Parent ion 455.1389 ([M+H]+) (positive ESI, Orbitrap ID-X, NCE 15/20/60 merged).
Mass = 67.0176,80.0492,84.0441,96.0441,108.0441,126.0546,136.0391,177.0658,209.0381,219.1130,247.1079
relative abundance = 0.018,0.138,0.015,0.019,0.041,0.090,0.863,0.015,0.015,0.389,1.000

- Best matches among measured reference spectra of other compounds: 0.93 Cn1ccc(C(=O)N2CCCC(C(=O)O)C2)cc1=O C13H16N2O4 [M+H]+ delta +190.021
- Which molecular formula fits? C22H22N4O5S
- What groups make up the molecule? amide; benzene ring; pyridine; piperidine; thiazole
- Any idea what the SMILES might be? Cn1ccc(C(=O)N2CCCCC2C(=O)Nc2nc3cc4c(cc3s2)OCCO4)cc1=O
